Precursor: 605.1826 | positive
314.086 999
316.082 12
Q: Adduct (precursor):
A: [2M+Na]+
Q: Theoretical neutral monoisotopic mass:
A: 291.0963
Q: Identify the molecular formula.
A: C12H21NO3S2
Q: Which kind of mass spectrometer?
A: Bruker timsTOF Pro 2
Q: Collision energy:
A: 20 eV
Q: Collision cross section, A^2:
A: 250.1
